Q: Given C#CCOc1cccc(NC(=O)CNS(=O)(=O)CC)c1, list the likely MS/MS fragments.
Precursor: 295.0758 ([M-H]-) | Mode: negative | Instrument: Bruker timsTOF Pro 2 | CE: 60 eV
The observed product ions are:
134.025:100 108.046:70 107.038:70 131.038:44 144.046:23 145.053:20 63.963:13 104.049:3 80.027:3 118.065:3 118.034:2 79.980:2
Ion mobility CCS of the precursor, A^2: 172.2
